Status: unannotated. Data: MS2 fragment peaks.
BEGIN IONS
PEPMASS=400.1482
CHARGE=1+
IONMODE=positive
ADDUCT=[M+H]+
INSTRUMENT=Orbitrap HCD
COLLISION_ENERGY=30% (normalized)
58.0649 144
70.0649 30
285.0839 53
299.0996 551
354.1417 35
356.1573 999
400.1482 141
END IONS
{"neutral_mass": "399.1394", "precursor_ion": "C21H20F2N3O3+", "formula": "C21H19F2N3O3", "rdbe": "13", "class": "Phenylquinolines", "groups": "carboxylic acid; tertiary amine; aniline nitrogen; benzene ring; pyridine; piperazine; aryl fluoride", "smiles": "CN1CCN(c2cc3c(cc2F)c(=O)c(C(=O)O)cn3-c2ccc(F)cc2)CC1", "name": "Difloxacin"}
